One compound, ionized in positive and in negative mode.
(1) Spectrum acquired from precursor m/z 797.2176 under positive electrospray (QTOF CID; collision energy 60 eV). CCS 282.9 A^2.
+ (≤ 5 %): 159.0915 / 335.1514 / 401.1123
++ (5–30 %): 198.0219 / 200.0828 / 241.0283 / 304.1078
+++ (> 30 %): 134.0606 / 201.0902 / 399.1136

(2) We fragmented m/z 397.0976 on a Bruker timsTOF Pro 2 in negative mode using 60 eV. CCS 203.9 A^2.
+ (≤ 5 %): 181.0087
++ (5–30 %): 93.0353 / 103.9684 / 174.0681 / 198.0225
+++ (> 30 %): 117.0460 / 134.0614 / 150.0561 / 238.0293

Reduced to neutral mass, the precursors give 398.1052 from 797.2176 as [2M+H]+, 398.1049 from 397.0976 as [M-H]-.
formula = C19H18N4O4S
fragments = from the [M-H]- precursor, 238.0293 C9H8N3O3S-; 198.0225 C8H8NO3S-; 174.0681 C9H8N3O-; 134.0614 C8H8NO-; 117.0460 C7H5N2-
smiles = CNC(=O)c1ccc(S(=O)(=O)Nc2nnc(-c3ccc4c(c3)CCC4)o2)cc1
name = 4-{[5-(2,3-dihydro-1H-inden-5-yl)-1,3,4-oxadiazol-2-yl]sulfamoyl}-N-methylbenzamide
